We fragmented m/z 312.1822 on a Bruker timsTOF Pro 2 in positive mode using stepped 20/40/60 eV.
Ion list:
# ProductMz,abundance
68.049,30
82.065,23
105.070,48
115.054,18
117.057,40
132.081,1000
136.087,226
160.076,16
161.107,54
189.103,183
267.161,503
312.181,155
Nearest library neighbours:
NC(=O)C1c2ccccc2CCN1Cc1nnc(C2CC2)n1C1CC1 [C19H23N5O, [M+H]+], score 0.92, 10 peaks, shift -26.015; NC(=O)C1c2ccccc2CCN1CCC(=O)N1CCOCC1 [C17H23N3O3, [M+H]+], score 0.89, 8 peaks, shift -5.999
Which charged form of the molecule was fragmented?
[M+H]+
Top-ranked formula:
C17H21N5O
Give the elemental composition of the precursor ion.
C17H22N5O+
Exercise: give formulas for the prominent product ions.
267.161 C16H19N4+; 189.103 C11H13N2O+; 161.107 C10H13N2+; 136.087 C7H10N3+; 132.081 C9H10N+; 117.057 C8H7N+; 105.070 C8H9+
Connectivity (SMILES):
Cn1c(CN2CCc3ccccc3C2C(N)=O)nnc1C1CC1
